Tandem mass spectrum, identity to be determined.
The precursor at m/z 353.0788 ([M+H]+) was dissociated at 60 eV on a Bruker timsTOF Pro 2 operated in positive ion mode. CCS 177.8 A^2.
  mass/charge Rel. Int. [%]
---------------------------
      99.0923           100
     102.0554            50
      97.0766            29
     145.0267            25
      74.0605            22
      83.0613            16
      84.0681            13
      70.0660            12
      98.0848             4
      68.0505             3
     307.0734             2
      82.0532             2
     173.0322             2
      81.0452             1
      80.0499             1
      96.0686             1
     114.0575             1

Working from [M+H]+: M = 353.0788 - 1.0073 = 352.0715 Da.
Formula: C13H15F3N2O4S, +3.0 ppm, RDBE 6 (one of 138 candidates at 10 ppm).
Taking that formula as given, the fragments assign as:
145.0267 C7H4F3+, loss of C6H12N2O4S
102.0554 C4H8NO2+, loss of C9H8F3NO2S
99.0923 C5H11N2+, loss of C8H5F3O4S
97.0766 C5H9N2+, loss of C8H7F3O4S
84.0681 C4H8N2+, loss of C9H8F3O4S
83.0613 C4H7N2+, loss of C9H9F3O4S
74.0605 C3H8NO+, loss of C10H8F3NO3S
This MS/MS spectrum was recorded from c1ccc(S(=O)(=O)N2CCN(CC(=O)O)CC2)cc1C(F)(F)F, which has the formula C13H15F3N2O4S.
